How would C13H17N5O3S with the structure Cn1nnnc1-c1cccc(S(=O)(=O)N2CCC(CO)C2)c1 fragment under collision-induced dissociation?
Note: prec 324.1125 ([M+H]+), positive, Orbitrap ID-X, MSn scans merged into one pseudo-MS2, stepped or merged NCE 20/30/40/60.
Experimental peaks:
above 30% of base peak at m/z 90.0336 / 117.0570 / 118.0649 / 131.0602 / 149.0708 / 281.0954 / 324.1124.
5-30% at m/z 94.0412.
